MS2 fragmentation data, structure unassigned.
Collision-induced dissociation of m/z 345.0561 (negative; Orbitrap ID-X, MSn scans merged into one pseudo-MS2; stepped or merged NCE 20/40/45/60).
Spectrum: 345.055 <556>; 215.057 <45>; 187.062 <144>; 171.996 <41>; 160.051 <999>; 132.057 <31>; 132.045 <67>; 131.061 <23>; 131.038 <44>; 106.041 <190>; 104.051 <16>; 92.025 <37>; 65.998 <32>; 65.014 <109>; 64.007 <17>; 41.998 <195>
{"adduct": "[M-H]-", "neutral_mass": "346.0633", "precursor_ion": "C16H11ClFN4O2-", "fragments": "187.062 C9H7N4O-; 160.051 C8H6N3O-; 132.045 C8H6NO-; 106.041 C5H4N3-; 41.998 CNO-", "diagnostic_ions": "41.998 = cyanate", "formula": "C16H12ClFN4O2", "rdbe": "12", "groups": "amide, benzene ring, pyrazole, pyrimidine, aryl fluoride, aryl chloride", "smiles": "O=C(c1cc(F)ccc1Cl)N1CCc2nc3cc[nH]n3c(=O)c2C1", "name": "7-(2-chloro-5-fluorobenzoyl)-5,6,7,8-tetrahydropyrazolo[1,5-a]pyrido[4,3-d]pyrimidin-9(1H)-one"}
